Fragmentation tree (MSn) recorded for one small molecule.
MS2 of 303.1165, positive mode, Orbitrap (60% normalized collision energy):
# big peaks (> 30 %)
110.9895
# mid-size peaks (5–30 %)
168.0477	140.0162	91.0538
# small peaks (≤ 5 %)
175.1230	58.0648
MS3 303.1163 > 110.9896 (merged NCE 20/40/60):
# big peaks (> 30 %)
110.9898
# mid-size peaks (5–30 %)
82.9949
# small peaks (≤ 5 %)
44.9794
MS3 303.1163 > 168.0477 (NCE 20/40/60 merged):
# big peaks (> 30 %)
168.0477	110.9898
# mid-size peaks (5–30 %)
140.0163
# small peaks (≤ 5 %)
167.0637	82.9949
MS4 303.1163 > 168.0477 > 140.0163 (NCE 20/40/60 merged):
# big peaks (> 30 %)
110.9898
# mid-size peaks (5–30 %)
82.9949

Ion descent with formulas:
C16H19N2O2S+ -(C11H16N2O)-> C5H3OS+
C16H19N2O2S+ -(C8H9NO)-> C8H10NOS+ -(C2H4)-> C6H6NOS+
Which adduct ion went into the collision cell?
[M+H]+
Chemical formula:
C16H18N2O2S
Inferred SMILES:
O=C(Cc1ccccc1)NCCCNC(=O)c1cccs1
